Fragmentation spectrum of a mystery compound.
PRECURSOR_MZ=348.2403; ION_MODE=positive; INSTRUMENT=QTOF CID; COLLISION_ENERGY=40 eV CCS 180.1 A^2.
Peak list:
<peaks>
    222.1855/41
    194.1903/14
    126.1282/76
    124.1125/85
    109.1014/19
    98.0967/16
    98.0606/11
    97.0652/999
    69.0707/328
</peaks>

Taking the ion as [M+H]+, the neutral mass is 348.2403 - 1.0073 = 347.2330 Da.
Elemental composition C18H29N5O2 (+2.6 ppm, RDBE 7), picked from 13 formulas within 10 ppm.
Interpretation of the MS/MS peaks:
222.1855 C14H24NO+, loss of C4H6N4O
126.1282 C8H16N+, loss of C10H14N4O2
124.1125 C8H14N+, loss of C10H16N4O2
97.0652 C6H9O+, loss of C12H21N5O
69.0707 C5H9+, loss of C13H21N5O2
Observed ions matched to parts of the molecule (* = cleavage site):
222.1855 *C1CCN(C(=O)C2(CC)CC2)CC(C)(C)C1
126.1282 *C1CCN(*)CC(C)(C)C1
124.1125 *C1CCN(*)CC(C)(C)C1
97.0652 *C(=O)C1(CC)CC1
The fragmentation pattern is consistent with CCC1(C(=O)N2CCC(NC(=O)Cn3ccnn3)CC(C)(C)C2)CC1, formula C18H29N5O2.
